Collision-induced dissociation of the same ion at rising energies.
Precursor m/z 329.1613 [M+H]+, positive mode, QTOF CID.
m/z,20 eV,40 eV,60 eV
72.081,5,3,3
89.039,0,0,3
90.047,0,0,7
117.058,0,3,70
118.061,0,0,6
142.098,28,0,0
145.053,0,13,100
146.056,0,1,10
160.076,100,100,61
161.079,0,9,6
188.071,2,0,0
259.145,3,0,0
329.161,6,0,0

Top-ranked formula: C17H20N4O3
Name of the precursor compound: 2-(5-methoxy-1H-indol-3-yl)-N-[2-methyl-1-(1,2,4-oxadiazol-3-yl)propyl]acetamide
Propose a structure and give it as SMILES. COc1ccc2[nH]cc(CC(=O)NC(c3ncon3)C(C)C)c2c1
